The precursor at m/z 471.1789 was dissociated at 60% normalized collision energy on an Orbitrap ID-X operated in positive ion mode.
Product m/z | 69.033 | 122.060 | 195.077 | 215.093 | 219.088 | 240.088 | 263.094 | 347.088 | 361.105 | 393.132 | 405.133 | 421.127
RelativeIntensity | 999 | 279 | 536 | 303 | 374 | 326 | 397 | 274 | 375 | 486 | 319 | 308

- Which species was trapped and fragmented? [M+H]+
- Formula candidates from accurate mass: C22H23FN6O5 (+0.5 ppm), C25H30F4S2 (-1.9 ppm), C19H36Cl2F3O3P (-3.2 ppm); 148 CHNOPSFCl formulas within 5 ppm
- Suggest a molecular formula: C22H23FN6O5
- Precursor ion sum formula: C22H24FN6O5+
- Which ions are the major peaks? 421.127 C20H17N6O5+, 361.105 C18H13N6O3+, 263.094 C12H12FN4O2+, 240.088 C12H10N5O+, 69.033 C4H5O+
- Likely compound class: Aniline and substituted anilines
- Functional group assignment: lactam; methoxy; aniline nitrogen; benzene ring; pyridine; pyrimidine; aryl fluoride
- In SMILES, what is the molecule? COc1cc(Nc2ncc(F)c(Nc3ccc4c(n3)NC(=O)C(C)(C)O4)n2)cc(OC)c1OC
